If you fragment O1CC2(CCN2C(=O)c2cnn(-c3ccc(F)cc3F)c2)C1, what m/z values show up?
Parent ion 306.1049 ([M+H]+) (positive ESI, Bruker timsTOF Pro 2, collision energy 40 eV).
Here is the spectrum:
>30%: 207.0370 248.0636 | 5-30%: 140.0310 151.0355 152.0311 179.0416 180.0260 193.0574 206.0531 278.0740 | <5%: 109.0400 205.0576
Collision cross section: 167.5
